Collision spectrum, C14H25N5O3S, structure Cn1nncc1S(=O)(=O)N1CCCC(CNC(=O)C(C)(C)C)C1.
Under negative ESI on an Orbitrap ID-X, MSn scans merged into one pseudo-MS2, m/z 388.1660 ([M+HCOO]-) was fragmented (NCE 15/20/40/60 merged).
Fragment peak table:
Dominant [>30%]: 44.9978. Intermediate [5-30%]: 146.0031 [C3H4N3O2S-], 342.1606 [C14H24N5O3S-]. Minor [<5%]: 197.1656 [C11H21N2O-], 388.1663.
